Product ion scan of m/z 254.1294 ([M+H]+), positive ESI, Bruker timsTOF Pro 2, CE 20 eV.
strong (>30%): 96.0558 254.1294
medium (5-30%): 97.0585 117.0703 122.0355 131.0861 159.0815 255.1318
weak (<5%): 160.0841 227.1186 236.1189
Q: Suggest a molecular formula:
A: C15H15N3O
Q: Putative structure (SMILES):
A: C=CC(CC(=O)Nc1cnccn1)c1ccccc1
